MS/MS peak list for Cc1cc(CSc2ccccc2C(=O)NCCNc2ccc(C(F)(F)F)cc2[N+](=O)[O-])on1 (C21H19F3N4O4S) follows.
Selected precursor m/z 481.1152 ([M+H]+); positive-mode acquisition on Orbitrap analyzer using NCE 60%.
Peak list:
# mass/charge;relative abundance;Ion
55.018;0.03;C3H3O+
68.049;0.62;C4H6N+
82.029;0.21;C4H4NO+
91.054;0.03;
96.044;1.00;C5H6NO+
121.011;0.15;C7H5S+
135.014;0.02;
135.026;0.12;C8H7S+
135.998;0.02;
137.006;0.04;C7H5OS+
147.026;0.07;
149.006;0.24;
163.021;0.15;
178.032;0.39;
179.040;0.13;
190.032;0.15;
